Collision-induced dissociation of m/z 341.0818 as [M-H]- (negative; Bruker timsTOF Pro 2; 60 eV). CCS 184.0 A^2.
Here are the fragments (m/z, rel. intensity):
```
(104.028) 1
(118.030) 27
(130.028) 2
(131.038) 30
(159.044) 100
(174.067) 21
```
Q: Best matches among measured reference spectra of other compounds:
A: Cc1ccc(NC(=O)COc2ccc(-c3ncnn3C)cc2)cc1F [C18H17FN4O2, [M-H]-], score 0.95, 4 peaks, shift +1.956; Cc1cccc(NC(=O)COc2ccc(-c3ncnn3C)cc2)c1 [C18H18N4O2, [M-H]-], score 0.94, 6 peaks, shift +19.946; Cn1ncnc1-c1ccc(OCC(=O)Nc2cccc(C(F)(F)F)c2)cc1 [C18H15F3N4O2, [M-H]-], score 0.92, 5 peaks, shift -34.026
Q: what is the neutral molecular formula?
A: C17H15ClN4O2
Q: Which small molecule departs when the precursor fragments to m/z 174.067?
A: C8H6ClNO
Q: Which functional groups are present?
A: amide; benzene ring; aryl chloride
Q: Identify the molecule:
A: N-(3-chlorophenyl)-2-[4-(1-methyl-1H-1,2,4-triazol-5-yl)phenoxy]acetamide
Q: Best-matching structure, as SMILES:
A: Cn1ncnc1-c1ccc(OCC(=O)Nc2cccc(Cl)c2)cc1
